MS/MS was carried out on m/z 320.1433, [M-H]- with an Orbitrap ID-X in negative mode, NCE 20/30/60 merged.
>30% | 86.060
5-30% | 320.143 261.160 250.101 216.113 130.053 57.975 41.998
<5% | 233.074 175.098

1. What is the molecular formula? C16H23N3O2S
2. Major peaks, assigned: 250.101 C12H16N3OS-, 130.053 C8H6N2-, 86.060 C4H8NO-, 57.975 CNS-, 41.998 CNO-
3. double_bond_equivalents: 7
4. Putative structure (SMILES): N1(Cc2ccc(NC(=S)NC(=O)CCC)cc2)CCOCC1
5. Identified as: N-{[4-(morpholin-4-ylmethyl)phenyl]carbamothioyl}butanamide
